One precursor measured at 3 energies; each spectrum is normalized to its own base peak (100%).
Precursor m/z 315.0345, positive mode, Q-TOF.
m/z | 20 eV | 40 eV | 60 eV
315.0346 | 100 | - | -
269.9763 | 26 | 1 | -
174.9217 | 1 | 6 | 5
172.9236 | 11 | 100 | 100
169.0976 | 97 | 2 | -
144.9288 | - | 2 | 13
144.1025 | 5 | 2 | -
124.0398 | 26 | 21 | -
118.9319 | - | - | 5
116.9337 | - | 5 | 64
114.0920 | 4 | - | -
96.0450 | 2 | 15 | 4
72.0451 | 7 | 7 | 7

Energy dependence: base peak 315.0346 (C12H16BrN2O3+) at low CE -> 172.9236 (C5H2BrO2+) at high CE.
Which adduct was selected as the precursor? [M+H]+
Major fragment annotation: 269.9763 C10H9BrNO3+; 172.9236 C5H2BrO2+; 169.0976 C8H13N2O2+; 144.9288 C4H2BrO+; 124.0398 C6H6NO2+; 116.9337 C3H2Br+; 96.0450 C5H6NO+
Candidate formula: C12H15BrN2O3
Best-matching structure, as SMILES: CN(C)C(=O)C1CCN(C(=O)c2cc(Br)co2)C1
